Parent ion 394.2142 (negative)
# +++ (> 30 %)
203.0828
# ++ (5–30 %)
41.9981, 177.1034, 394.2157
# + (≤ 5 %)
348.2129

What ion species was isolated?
[M-H]-
Top-ranked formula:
C23H29N3O3
Key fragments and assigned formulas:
203.0828 C11H11N2O2-, 177.1034 C10H13N2O-, 41.9981 CNO-
Annotation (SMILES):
CC(NC(=O)C(c1ccccc1)N1CCC(O)CC1)C(=O)NCc1ccccc1
Instrument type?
Orbitrap ID-X
CE:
NCE 30
